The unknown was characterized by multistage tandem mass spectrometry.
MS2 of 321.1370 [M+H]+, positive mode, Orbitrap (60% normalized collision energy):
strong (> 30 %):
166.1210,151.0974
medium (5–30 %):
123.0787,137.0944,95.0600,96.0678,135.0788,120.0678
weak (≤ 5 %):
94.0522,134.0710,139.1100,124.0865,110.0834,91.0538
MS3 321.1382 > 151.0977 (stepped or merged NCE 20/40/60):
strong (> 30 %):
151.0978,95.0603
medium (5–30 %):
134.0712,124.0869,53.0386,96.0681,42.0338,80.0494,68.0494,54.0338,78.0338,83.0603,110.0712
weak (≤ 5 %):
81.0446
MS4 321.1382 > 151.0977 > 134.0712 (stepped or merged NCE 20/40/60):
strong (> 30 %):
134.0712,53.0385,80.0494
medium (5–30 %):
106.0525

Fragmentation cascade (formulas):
C15H21N4O2S+ -(C8H10O2S)-> C7H11N4+ -(H3N)-> C7H8N3+
Q: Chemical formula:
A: C15H20N4O2S
Q: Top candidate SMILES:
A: c1ccccc1CS(=O)(=O)Nc1c(C)nc(N(C)C)nc1C
